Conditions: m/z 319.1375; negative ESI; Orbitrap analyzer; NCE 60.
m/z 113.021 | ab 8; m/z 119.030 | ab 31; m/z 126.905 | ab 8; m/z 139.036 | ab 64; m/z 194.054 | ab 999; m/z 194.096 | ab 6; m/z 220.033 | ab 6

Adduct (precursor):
[M-H]-
Formula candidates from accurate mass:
C16H18F2N4O (-0.3 ppm), C8H22F2N6O3S (+1.8 ppm), C13H19F3N4O2 (-3.9 ppm); 19 CHNOPSFCl formulas within 5 ppm
State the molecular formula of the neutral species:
C16H18F2N4O
Note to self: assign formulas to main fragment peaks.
194.054 C9H6F2N3-
Which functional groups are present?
amide, secondary amine, benzene ring, pyrrolidine, pyrazole, aryl fluoride
Translate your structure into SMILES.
O=C(CCC1CCNC1)Nc1cc(-c2cc(F)cc(F)c2)[nH]n1
